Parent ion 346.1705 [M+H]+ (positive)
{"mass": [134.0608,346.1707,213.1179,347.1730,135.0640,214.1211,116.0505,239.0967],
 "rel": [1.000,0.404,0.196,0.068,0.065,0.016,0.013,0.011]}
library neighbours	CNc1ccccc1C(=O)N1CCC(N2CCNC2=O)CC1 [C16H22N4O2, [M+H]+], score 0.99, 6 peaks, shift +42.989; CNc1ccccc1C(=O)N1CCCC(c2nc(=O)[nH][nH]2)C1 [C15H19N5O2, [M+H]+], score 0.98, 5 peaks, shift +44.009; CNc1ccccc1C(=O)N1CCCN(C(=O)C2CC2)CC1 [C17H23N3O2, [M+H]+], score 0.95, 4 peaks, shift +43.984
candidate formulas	C17H23N5OS (+2.6 ppm), C22H20FN3 (-2.6 ppm), C19H24ClN3O (+7.1 ppm); 46 CHNOPSFCl formulas within 10 ppm
formula	C17H23N5OS
fragments	213.1179 C9H17N4S+, 134.0608 C8H8NO+
smiles	CCc1nsc(N2CCCN(C(=O)c3ccccc3NC)CC2)n1
name	2-[4-(3-ethyl-1,2,4-thiadiazol-5-yl)-1,4-diazepane-1-carbonyl]-N-methylaniline
instrument	Bruker timsTOF Pro 2
collision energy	20 eV
ccs	171.1
